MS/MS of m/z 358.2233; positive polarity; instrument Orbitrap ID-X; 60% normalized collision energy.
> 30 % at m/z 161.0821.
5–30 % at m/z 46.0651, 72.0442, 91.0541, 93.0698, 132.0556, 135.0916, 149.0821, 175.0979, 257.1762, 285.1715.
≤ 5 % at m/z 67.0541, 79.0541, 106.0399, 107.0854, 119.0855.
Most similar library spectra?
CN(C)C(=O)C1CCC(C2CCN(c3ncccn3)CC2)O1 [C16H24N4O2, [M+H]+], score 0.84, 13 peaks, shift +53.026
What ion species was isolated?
[M+H]+
So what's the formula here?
C19H27N5O2
Which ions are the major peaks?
285.1715 C16H21N4O+, 257.1762 C15H21N4+, 161.0821 C8H9N4+, 132.0556 C7H6N3+, 72.0442 C3H6NO+
Putative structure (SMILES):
CCc1nc(C#N)cc(N2CCC(C3CCC(C(=O)N(C)C)O3)CC2)n1
